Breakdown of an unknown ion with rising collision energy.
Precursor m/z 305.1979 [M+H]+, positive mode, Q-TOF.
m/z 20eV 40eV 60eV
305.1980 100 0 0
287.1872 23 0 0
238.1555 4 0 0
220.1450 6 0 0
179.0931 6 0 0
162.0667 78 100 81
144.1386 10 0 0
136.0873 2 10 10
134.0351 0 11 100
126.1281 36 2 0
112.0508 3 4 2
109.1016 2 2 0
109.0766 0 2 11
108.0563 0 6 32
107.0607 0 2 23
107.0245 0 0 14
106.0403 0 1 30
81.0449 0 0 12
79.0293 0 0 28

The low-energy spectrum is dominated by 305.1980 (C16H25N4O2+), the high-energy spectrum by 134.0351 (C6H4N3O+).
What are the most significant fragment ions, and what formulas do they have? 287.1872 C16H23N4O+; 162.0667 C8H8N3O+; 144.1386 C8H18NO+; 136.0873 C7H10N3+; 134.0351 C6H4N3O+; 126.1281 C8H16N+; 109.0766 C6H9N2+; 108.0563 C5H6N3+. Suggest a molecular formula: C16H24N4O2. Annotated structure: N(CC1(O)CCCCCC1)C(=O)Nc1cnc(C2CC2)nc1.
